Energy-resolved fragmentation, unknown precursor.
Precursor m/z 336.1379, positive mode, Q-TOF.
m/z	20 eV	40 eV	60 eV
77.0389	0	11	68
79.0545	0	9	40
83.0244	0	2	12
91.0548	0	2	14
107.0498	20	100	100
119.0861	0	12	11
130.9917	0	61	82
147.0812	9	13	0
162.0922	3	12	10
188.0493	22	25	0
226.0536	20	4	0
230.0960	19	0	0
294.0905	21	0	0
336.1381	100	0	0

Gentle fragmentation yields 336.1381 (C16H22N3O3S+) as the main ion, while stronger fragmentation makes 107.0498 (C7H7O+) the main ion.
{"adduct": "[M+H]+", "fragments": "294.0905 C13H16N3O3S+, 230.0960 C9H16N3O2S+, 226.0536 C10H12NO3S+, 162.0922 C10H12NO+, 147.0812 C10H11O+, 130.9917 C3H3N2O2S+, 119.0861 C9H11+, 107.0498 C7H7O+", "formula": "C16H21N3O3S", "smiles": "CC1CN(S(=O)(=O)c2cnn(C(C)C)c2)Cc2ccccc2O1", "name": "2-methyl-4-{[1-(propan-2-yl)-1H-pyrazol-4-yl]sulfonyl}-2,3,4,5-tetrahydro-1,4-benzoxazepine"}
